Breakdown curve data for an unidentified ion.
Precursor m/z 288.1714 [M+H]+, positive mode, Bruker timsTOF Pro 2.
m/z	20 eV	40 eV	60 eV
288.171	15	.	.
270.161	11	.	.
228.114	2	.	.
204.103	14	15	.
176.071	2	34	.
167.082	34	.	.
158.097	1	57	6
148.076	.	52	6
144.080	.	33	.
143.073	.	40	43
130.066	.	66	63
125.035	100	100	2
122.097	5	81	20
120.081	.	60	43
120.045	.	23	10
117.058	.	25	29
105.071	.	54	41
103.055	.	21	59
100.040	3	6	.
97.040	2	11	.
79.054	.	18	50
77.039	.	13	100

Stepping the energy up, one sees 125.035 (C5H5N2O2+) lose its lead to 77.039 (C6H5+).
{"fragments": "270.161 C16H20N3O+, 167.082 C8H11N2O2+, 158.097 C11H12N+, 148.076 C9H10NO+, 144.080 C10H10N+, 143.073 C10H9N+, 130.066 C9H8N+, 125.035 C5H5N2O2+", "formula": "C16H21N3O2", "smiles": "CCc1ccccc1NC(=O)CCc1nc(C(C)C)no1", "name": "N-(2-ethylphenyl)-3-[3-(propan-2-yl)-1,2,4-oxadiazol-5-yl]propanamide"}
